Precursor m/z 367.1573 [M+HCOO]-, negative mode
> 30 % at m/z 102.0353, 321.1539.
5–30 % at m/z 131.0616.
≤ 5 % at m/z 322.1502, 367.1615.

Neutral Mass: 322.1605
Formula: C16H20F2N4O
Smiles: N(Cc1cccc(C#N)c1)C(=O)NC1CCN(CC(F)F)CC1
Instrument: Bruker timsTOF Pro 2
Collision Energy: stepped 20/40/60 eV
Ccs: 190.3
